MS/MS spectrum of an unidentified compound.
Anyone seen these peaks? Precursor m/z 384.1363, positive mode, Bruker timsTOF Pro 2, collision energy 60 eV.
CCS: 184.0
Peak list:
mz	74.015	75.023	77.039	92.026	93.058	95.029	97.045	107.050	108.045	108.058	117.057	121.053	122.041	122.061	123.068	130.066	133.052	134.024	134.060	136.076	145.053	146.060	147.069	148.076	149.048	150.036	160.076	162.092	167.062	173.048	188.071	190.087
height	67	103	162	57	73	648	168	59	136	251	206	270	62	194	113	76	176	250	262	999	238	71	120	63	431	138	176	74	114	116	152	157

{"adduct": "[M+H]+", "fragments": "134.060 C8H8NO+, 134.024 C7H4NO2+, 121.053 C7H7NO+, 117.057 C8H7N+, 95.029 C6H4F+", "formula": "C20H18FN3O4", "rdbe": "13", "smiles": "COc1ccc(N2CC(c3nc(COc4cccc(F)c4)no3)CC2=O)cc1", "name": "4-{3-[(3-fluorophenoxy)methyl]-1,2,4-oxadiazol-5-yl}-1-(4-methoxyphenyl)pyrrolidin-2-one"}
